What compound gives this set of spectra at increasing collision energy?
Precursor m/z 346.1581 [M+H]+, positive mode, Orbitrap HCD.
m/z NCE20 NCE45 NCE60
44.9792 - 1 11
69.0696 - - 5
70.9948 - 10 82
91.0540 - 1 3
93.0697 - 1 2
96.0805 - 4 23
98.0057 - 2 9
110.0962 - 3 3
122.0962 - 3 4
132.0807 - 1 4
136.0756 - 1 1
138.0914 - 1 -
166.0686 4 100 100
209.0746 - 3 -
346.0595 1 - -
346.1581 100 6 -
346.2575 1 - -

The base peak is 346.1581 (C18H24N3O2S+) when the collision energy is low and 166.0686 (C9H12NS+) when it is high.
1. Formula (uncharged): C18H23N3O2S
2. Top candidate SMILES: O=C1NC(C2CC2)(C2CC2)C(=O)N1Cc1csc(C2CCCC2)n1
